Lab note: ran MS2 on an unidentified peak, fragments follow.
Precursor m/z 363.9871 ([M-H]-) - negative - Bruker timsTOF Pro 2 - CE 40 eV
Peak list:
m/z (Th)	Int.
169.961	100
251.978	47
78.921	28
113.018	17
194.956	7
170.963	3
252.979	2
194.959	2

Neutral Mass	364.9946
Precursor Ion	C13H11BrN5OS-
Fragments	169.961 C6H5BrN-, 78.921 Br-
Diagnostic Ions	78.921 = bromide
Formula	C13H12BrN5OS
Rdbe	10
Groups	amide; benzene ring; imidazole; aryl bromide
Smiles	Cc1cn2nc(NCC(=O)Nc3ccc(Br)cc3)sc2n1
